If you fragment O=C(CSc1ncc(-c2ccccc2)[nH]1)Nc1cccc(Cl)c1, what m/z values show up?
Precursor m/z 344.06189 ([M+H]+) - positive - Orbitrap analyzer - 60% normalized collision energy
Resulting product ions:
over 30% | 117.05712,175.03247
5 to 30% | 118.06493,145.07587,148.02142,176.04027,189.04803
up to 5% | 140.02606
